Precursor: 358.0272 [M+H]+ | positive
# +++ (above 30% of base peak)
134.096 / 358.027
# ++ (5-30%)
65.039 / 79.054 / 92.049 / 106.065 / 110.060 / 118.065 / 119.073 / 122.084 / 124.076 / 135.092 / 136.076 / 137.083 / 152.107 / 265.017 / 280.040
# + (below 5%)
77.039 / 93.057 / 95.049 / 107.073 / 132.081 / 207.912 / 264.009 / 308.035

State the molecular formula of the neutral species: C15H14Cl3N3O
Precursor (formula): C15H15Cl3N3O+
Annotate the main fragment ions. 280.040 C13H12Cl2N3+, 264.009 C12H8Cl2N3+, 135.092 C8H11N2+, 134.096 C9H12N+, 119.073 C8H9N+, 118.065 C8H8N+, 92.049 C6H6N+, 77.039 C6H5+
Putative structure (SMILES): Cc1ccnc(C(C)C)c1NC(=O)c1cc(Cl)c(Cl)nc1Cl
Instrument: Orbitrap ID-X, MSn scans merged into one pseudo-MS2
CE: merged NCE 20/40/45/60
